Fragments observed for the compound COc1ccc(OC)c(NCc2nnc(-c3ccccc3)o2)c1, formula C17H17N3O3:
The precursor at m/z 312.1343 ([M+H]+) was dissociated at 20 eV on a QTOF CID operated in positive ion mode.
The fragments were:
147.056 5
150.056 3
151.063 8
153.079 10
166.087 100
296.104 4
311.128 5
312.134 15
Collision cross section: 176.4
